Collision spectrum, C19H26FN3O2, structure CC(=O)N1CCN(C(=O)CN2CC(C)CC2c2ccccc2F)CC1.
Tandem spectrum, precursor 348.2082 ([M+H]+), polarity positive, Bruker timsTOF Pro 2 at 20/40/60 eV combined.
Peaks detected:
abundant, >30%: 109.045,135.061,163.092,192.119,348.209
less abundant, 5-30%: 115.055,123.061,148.069
low abundance, <5%: 68.050,82.065,83.073,121.045,128.062,133.045,134.053,143.086,146.053,147.060,161.076
Collision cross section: 177.7
